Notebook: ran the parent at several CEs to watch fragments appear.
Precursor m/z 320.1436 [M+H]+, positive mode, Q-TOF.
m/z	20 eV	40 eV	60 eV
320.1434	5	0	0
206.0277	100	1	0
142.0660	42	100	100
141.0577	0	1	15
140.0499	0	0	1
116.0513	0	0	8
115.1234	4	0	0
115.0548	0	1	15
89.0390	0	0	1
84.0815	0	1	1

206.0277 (C10H8NO2S+) dominates at low energy and 142.0660 (C10H8N+) at high energy.
Question: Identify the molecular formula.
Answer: C16H21N3O2S
Question: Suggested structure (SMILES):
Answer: CNCC1CCCN1S(=O)(=O)Cc1cccc2cccnc12
